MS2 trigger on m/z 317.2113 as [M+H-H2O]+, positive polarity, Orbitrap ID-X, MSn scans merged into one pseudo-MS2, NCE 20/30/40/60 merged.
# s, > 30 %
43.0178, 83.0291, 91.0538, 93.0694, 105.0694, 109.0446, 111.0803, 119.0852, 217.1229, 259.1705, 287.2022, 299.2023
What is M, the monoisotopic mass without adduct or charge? 334.2144. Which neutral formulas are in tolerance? C20H30O4 (+0.5 ppm), C13H30N6O2S (-1.5 ppm), C15H31ClN4O2 (+3.1 ppm), C14H31N4O3P (+3.6 ppm); 10 CHNOPSFCl formulas within 5 ppm. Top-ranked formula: C20H30O4. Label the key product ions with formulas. 287.2022 C19H27O2+; 111.0803 C7H11O+; 105.0694 C8H9+; 93.0694 C7H9+; 43.0178 C2H3O+. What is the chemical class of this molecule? Lipids and lipid-like molecules > Prenol lipids. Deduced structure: CC1=C(CCC2=CCOC2=O)C2(C)CCC(O)C(C)(CO)C2CC1. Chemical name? Deoxyandrographolide. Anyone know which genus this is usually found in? Andrographis.
